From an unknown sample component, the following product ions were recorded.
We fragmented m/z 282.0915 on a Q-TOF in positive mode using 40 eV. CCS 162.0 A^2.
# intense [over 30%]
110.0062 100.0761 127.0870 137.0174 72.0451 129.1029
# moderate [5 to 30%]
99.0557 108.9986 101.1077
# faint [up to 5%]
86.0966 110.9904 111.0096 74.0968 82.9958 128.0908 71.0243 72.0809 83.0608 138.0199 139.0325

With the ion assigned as [M+H]+, the free molecule has mass 282.0915 - 1.0073 = 281.0842.
Q: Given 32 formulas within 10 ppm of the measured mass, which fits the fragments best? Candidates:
C9H16FN3O4S -1.2 ppm, 89%
C12H15N3O3S +2.9 ppm, 98%
C9H14ClF2N5O -4.5 ppm, 70%
C7H16ClN7OS +5.9 ppm, 87%
C9H13F2N3O5 +6.7 ppm, 60%
C12H15N3O3S is favoured by the fragmentation data (+2.9 ppm; RDBE 7).
Can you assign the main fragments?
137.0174 C6H5N2S+, loss of C6H11NO3
100.0761 C5H10NO+, loss of C7H6N2O2S
86.0966 C5H12N+, loss of C7H4N2O3S
72.0451 C3H6NO+, loss of C9H10N2O2S
Cleaved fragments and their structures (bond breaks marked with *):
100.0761 *C(=O)N(CC)CC
The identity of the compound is s1cccc1-c1nn(CC(=O)N(CC)CC)c(=O)o1, formula C12H15N3O3S.
